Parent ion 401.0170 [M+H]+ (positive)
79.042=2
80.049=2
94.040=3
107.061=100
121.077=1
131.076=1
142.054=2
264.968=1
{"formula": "C15H17BrN2O4S", "fragments": "107.061 C6H7N2+", "smiles": "c1(S(=O)(=O)N(CC)c2cccnc2)cc(OC)c(OC)cc1Br", "name": "2-bromo-N-ethyl-4,5-dimethoxy-N-(pyridin-3-yl)benzene-1-sulfonamide", "instrument": "Bruker timsTOF Pro 2", "collision_energy": "60 eV", "ccs": "182.3"}
